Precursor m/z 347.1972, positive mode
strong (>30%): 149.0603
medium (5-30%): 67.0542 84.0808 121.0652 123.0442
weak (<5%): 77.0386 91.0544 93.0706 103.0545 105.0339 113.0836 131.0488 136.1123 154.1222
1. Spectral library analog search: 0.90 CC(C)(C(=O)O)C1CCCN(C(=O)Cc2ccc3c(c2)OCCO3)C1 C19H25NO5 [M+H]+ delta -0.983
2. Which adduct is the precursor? [M+H]+
3. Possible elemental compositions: C19H26N2O4 (+1.9 ppm), C22H25F3 (-2.6 ppm), C13H27N6O3P (+4.9 ppm), C17H23FN6O (-5.2 ppm); 38 CHNOPSFCl formulas within 10 ppm
4. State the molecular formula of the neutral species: C19H26N2O4
5. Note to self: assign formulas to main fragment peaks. 149.0603 C9H9O2+, 123.0442 C7H7O2+, 121.0652 C8H9O+, 84.0808 C5H10N+, 67.0542 C5H7+
6. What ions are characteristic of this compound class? 77.0386 = phenyl
7. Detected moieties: amide, alcohol, tertiary amine, benzene ring, pyrrolidine
8. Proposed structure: O=C(Cc1ccc2c(c1)OCCO2)NC1CCCC1N1CCC(O)C1
9. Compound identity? 2-(2,3-dihydro-1,4-benzodioxin-6-yl)-N-[(1R,2S)-2-(3-hydroxypyrrolidin-1-yl)cyclopentyl]acetamide
10. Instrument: Bruker timsTOF Pro 2
11. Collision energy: 60 eV
12. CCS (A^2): 187.7
